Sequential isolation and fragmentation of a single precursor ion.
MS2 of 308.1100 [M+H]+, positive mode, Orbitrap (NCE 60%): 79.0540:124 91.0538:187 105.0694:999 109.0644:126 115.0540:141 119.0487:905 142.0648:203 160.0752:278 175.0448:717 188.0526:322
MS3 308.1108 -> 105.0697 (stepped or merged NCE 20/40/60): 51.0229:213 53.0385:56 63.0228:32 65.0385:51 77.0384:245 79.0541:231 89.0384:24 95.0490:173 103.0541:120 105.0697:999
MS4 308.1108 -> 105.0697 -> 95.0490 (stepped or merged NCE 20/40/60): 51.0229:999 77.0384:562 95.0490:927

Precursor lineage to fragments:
C19H18NOS+ -(C11H9NOS)-> C8H9+
Provide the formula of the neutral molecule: C19H17NOS
Connectivity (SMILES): Cc1ccc(C(=O)CSc2cc(C)c3ccccc3n2)cc1
